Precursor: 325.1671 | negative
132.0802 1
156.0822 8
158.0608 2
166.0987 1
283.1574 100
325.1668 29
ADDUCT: [M-H]-
NEUTRAL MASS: 326.1743
FORMULA: C18H22N4O2
NEUTRAL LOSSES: C2H2O (ketene) to 283.1574
SMILES: CC(=O)N1Cc2ccccc2CC1C(=O)NCCCn1cccn1
NAME: (3S)-2-acetyl-N-[3-(1H-pyrazol-1-yl)propyl]-1,2,3,4-tetrahydroisoquinoline-3-carboxamide
INSTRUMENT: Bruker timsTOF Pro 2
COLLISION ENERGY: 20 eV
CCS: 177.8
